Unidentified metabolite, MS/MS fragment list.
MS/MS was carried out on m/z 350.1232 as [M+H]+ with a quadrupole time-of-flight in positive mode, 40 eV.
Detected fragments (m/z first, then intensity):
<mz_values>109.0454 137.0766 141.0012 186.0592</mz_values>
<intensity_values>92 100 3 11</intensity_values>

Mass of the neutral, [M+H]+ basis: 350.1232 - 1.0073 = 349.1159 Da
Formula: C18H20FNO3S, +3.2 ppm, RDBE 9 (one of 76 candidates at 10 ppm).
Key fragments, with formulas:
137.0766 C9H10F+, loss of C9H11NO3S
109.0454 C7H6F+, loss of C11H15NO3S; fluorobenzyl
Fragment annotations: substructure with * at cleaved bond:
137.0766 *C(C)(C)c1ccccc1F
The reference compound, CC(C)(C(=O)NCCS(=O)(=O)c1ccccc1)c1ccccc1F, has the formula C18H20FNO3S.
